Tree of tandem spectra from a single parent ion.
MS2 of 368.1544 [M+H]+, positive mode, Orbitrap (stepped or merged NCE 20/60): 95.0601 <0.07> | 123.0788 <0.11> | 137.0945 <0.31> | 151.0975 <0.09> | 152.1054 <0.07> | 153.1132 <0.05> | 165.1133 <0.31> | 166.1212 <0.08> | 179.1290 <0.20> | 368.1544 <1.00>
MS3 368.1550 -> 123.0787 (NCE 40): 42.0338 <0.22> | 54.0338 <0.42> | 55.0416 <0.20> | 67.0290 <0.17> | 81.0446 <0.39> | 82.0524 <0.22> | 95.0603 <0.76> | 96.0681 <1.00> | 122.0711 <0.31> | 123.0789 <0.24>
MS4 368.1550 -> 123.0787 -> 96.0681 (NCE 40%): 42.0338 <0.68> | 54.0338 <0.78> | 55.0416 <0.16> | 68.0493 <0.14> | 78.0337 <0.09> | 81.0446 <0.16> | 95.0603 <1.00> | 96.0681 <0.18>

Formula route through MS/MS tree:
C16H23FN5O2S+ -(C10H14FN2O2S)-> C6H9N3+ -(CHN)-> C5H8N2+
- Best-fit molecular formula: C16H22FN5O2S
- Candidate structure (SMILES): Cc1nc(NCCNS(=O)(=O)c2cc(F)ccc2C)cc(N(C)C)n1
